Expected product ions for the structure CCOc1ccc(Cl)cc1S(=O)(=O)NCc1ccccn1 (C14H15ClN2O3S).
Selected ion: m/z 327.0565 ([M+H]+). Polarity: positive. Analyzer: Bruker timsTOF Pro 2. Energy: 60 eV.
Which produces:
99.000 = 100
92.050 = 60
146.967 = 28
107.061 = 27
80.050 = 18
91.055 = 16
65.039 = 12
114.995 = 7
72.984 = 6
111.000 = 5
130.972 = 5
120.057 = 4
105.045 = 3
109.077 = 3
154.972 = 3
174.963 = 3
142.990 = 3
75.023 = 3
